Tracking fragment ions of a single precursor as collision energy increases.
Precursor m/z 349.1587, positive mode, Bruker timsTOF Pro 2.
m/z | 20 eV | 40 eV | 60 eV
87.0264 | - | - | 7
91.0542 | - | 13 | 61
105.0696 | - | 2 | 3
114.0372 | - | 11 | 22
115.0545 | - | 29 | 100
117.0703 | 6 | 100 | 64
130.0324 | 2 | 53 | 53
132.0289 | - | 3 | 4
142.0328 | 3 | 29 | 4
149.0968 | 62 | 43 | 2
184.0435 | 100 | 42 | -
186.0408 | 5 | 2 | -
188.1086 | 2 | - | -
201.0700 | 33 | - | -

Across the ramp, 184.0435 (C8H10NO2S+) is the base peak at the low end and 115.0545 (C9H7+) at the high end.
Q: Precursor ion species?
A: [M+H]+
Q: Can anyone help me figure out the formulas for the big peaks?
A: 184.0435 C8H10NO2S+; 149.0968 C10H13O+; 142.0328 C6H8NOS+; 130.0324 C5H8NOS+; 117.0703 C9H9+; 115.0545 C9H7+; 114.0372 C5H8NS+
Q: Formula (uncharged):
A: C18H24N2O3S
Q: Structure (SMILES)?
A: COCC(C)(NC(=O)CCn1c(C)c(C)sc1=O)c1ccccc1
Q: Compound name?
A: 3-(4,5-dimethyl-2-oxo-2,3-dihydro-1,3-thiazol-3-yl)-N-(1-methoxy-2-phenylpropan-2-yl)propanamide
